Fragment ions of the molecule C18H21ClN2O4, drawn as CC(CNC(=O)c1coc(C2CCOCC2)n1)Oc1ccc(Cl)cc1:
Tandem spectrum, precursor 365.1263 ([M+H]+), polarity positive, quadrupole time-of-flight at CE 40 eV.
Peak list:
# dominant (> 30 %)
180.066 [C9H10NO3+]
# intermediate (5–30 %)
152.071 [C8H10NO2+]; 150.055 [C8H8NO2+]; 237.124 [C12H17N2O3+]; 162.055 [C9H8NO2+]; 124.076 [C7H10NO+]; 94.066 [C6H8N+]; 134.060 [C8H8NO+]; 198.077; 122.061 [C7H8NO+]; 96.081 [C6H10N+]; 106.066 [C7H8N+]
# minor (≤ 5 %)
219.113 [C12H15N2O2+]; 123.068
CCS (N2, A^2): 195.4
